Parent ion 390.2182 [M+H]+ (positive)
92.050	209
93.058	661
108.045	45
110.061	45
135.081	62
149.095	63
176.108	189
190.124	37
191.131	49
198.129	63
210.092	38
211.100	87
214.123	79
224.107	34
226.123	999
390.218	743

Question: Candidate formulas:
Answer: C13H32FN5O5S (+0.3 ppm), C17H32F4NO2P (+0.6 ppm), C24H27N3O2 (+1.5 ppm); 63 CHNOPSFCl formulas within 10 ppm
Question: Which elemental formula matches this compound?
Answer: C24H27N3O2
Question: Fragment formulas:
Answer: 226.123 C15H16NO+, 93.058 C6H7N+, 92.050 C6H6N+
Question: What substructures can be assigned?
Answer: secondary amine, benzene ring, pyridine
Question: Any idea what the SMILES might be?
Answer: c1c(CNC2CCOC2c2cccnc2)cc(C)c(OCc2ccccn2)c1C
Question: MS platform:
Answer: Bruker timsTOF Pro 2
Question: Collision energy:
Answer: 20/40/60 eV combined
Question: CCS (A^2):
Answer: 185.1
